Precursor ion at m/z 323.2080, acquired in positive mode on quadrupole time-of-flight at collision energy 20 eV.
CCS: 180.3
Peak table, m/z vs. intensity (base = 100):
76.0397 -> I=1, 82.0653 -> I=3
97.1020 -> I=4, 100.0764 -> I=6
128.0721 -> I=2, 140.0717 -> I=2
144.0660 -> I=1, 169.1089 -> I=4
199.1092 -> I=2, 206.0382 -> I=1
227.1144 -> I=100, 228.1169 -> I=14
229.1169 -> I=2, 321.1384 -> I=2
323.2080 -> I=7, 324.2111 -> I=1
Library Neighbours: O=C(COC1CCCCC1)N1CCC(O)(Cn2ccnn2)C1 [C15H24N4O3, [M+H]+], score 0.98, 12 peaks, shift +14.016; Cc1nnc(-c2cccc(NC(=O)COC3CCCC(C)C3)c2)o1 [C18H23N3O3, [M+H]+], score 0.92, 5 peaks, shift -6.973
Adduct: [M+H]+
Formula: C16H26N4O3
Fragments: 227.1144 C9H15N4O3+; 169.1089 C7H13N4O+; 100.0764 C5H10NO+
Smiles: CC1CCC(OCC(=O)N2CCC(O)(Cn3ccnn3)C2)CC1
